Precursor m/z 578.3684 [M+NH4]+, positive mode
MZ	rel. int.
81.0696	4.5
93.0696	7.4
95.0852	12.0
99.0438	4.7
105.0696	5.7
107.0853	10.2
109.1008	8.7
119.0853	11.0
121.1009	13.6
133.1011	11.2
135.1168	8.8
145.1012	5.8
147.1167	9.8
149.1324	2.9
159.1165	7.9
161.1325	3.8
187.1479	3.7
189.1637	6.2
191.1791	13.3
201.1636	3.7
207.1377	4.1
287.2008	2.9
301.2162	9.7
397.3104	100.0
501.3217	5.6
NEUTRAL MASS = 560.3349
FORMULA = C32H48O8
CLASS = Triterpenoids
NP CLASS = Terpenoids > Triterpenoids
SMILES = CC(=O)OC1CC2C3(C)CCC(OC(=O)CC(=O)O)C(C)(C)C3CCC2(C)C2(C)CCC(C3(C)CCC(=O)O3)C12
INSTRUMENT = Orbitrap ID-X
COLLISION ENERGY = NCE 15/20/60 merged
